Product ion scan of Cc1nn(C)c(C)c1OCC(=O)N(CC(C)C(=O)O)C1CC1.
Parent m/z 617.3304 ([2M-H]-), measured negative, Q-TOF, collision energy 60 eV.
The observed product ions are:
85.029 2
98.063 22
111.055 6
125.072 88
142.087 48
149.095 2
149.097 3
164.120 20
164.126 4
222.125 100
Collision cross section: 239.1
